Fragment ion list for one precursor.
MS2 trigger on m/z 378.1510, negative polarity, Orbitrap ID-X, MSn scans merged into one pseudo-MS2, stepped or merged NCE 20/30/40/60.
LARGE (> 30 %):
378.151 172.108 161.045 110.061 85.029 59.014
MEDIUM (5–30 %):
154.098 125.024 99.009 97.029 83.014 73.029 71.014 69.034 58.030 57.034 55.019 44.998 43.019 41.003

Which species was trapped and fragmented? [M-H]-. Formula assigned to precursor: C14H24N3O9-. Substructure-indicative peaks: 59.014 = acetate or sugar cross-ring ion. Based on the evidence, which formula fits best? C14H25N3O9. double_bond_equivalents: 4. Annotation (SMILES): CC1OC(OC2C(O)C(O)C(O)C(O)C2O)C(N)CC1N=C(N)C(=O)O. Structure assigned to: Kasuminl. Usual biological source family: Streptomycetaceae.
